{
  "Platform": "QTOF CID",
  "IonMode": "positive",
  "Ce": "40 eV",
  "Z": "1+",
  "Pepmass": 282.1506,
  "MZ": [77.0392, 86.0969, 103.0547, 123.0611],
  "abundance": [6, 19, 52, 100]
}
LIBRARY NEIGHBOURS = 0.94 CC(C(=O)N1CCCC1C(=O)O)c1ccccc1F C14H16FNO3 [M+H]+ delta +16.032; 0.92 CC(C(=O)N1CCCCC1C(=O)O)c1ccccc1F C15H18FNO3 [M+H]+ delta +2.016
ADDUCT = [M+H]+
FORMULA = C15H20FNO3
DIAGNOSTIC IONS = 86.0969 = leucine/isoleucine immonium
SMILES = CCC(C)C(NC(=O)C(C)c1ccccc1F)C(=O)O
